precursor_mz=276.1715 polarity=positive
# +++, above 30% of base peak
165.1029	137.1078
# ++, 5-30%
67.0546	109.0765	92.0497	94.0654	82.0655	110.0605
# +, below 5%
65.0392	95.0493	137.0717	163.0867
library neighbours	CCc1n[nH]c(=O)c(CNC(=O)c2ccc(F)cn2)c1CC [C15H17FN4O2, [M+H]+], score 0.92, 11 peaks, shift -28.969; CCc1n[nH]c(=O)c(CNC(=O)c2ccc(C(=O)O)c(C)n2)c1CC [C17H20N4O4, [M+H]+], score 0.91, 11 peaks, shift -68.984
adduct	[M+H]+
formula	C15H21N3O2
precursor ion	C15H22N3O2+
smiles	C1C=CCC1C(=O)NCc1c(CC)c(CC)n[nH]c1=O
instrument	Bruker timsTOF Pro 2
collision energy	40 eV
ccs	165.6
